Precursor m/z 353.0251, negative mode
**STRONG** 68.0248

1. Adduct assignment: [M+HCOO]-
2. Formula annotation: C12H13BrN4O
3. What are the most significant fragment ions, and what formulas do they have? 68.0248 C2H2N3-
4. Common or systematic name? N-(4-bromophenyl)-2-methyl-3-(1H-1,2,4-triazol-1-yl)propanamide
5. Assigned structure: c1ncn(CC(C)C(=O)Nc2ccc(Br)cc2)n1
6. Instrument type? Orbitrap ID-X
7. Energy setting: NCE 60%
